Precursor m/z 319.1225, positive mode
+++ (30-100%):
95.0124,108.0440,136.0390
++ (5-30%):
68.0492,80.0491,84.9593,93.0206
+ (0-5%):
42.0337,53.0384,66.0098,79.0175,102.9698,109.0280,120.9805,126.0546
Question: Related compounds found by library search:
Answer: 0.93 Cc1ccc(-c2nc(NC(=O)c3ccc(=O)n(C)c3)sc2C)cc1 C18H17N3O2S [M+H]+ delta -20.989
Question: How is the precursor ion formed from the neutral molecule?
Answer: [M+H]+
Question: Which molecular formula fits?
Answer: C15H18N4O2S
Question: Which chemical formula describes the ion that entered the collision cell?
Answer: C15H19N4O2S+
Question: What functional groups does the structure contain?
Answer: amide; methoxy; pyridine; piperazine; thiazole
Question: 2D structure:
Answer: COc1ccc(C(=O)N2CCN(c3nc(C)cs3)CC2)cn1
Question: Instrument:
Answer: Orbitrap ID-X
Question: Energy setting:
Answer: NCE 60
